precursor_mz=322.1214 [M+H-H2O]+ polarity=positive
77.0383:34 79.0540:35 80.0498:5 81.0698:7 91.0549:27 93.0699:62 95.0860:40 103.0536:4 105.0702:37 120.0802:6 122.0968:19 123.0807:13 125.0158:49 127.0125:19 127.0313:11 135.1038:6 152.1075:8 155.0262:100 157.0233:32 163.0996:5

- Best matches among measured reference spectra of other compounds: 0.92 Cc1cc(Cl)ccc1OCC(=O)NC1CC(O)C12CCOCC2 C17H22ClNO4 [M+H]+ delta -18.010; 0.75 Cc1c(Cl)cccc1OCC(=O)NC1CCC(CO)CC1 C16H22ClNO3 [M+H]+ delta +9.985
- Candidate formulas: C13H23FNO6P (0.0 ppm), C13H23F2N3OS2 (-1.1 ppm), C17H22ClNO4 (+2.8 ppm), C12H22ClF4NO3 (+6.6 ppm); 59 CHNOPSFCl formulas within 10 ppm
- Give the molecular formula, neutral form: C17H22ClNO4
- List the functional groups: amide; alcohol; benzene ring; aryl chloride
- Please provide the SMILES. Cc1cc(Cl)ccc1OCC(=O)NCC1CC2CC1C(O)C2O
- Instrument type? Bruker timsTOF Pro 2
- Which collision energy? 40 eV
- Collision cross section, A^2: 179.3
